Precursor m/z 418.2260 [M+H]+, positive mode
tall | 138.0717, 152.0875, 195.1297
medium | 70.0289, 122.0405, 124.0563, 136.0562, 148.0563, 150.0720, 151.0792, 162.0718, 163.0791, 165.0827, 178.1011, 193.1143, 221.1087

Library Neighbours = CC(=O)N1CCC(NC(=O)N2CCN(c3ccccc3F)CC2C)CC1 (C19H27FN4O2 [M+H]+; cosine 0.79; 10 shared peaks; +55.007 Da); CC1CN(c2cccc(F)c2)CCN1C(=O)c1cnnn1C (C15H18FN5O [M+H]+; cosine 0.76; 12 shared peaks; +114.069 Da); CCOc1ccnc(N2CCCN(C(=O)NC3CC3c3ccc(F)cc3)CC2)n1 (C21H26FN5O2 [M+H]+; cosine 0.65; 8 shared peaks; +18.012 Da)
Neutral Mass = 417.2176
Candidate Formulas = C20H36Cl2F3N (+2.5 ppm), C21H28FN5O3 (+2.6 ppm), C16H26F3N9O (-6.0 ppm), C19H38Cl2FNO3 (-6.1 ppm); 84 CHNOPSFCl formulas within 10 ppm
Formula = C21H28FN5O3
Fragments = 195.1297 C11H16FN2+; 152.0875 C9H11FN+; 138.0717 C8H9FN+
Rdbe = 10
Smiles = CC1CN(c2cccc(F)c2)CCN1C(=O)NCC1CCCC12NC(=O)N(C)C2=O
Instrument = Bruker timsTOF Pro 2
Collision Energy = 60 eV
Ccs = 193.7
